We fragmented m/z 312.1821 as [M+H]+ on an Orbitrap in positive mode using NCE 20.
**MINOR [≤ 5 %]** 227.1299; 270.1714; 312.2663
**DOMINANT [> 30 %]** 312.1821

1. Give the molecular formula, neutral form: C17H21N5O
2. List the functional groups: amide, pyridine, piperazine, pyrimidine
3. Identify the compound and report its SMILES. CCc1cc(N2CCN(C(C)=O)CC2)nc(-c2ccncc2)n1
